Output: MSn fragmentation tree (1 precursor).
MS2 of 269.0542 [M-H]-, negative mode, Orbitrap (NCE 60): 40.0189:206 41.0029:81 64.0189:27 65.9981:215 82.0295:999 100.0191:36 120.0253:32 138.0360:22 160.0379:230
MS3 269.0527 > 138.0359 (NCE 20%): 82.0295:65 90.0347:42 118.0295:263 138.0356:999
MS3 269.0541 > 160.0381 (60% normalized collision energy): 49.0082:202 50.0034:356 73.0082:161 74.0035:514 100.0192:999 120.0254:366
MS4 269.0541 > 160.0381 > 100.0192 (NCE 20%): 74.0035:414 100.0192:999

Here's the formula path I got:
C12H8F3N2O2- -(C5H3NO2)-> C7H5F3N- -(F3H3)-> C7H2N-
FORMULA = C12H9F3N2O2
NAME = leflunomide
SMILES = Cc1oncc1C(=O)Nc1ccc(C(F)(F)F)cc1
